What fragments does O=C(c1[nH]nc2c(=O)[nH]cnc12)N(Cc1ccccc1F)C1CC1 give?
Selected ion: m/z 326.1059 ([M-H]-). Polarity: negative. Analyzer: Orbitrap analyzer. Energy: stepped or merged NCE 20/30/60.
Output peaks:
65.9980|16, 92.0249|5, 106.0281|21, 107.0121|6, 132.0562|5, 134.0230|14, 135.0308|13, 161.0099|7, 208.0511|13, 236.0824|6, 251.0570|45, 263.0932|6, 288.0887|5, 306.0993|17, 326.1055|100
